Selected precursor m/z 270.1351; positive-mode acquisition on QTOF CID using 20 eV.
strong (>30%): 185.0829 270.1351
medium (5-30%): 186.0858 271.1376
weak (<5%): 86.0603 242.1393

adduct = [M+H]+
formula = C14H15N5O
smiles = CCC(C(N)=O)n1c(C)nnc1-c1cccc(C#N)c1
name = 2-[3-(3-cyanophenyl)-5-methyl-4H-1,2,4-triazol-4-yl]butanamide
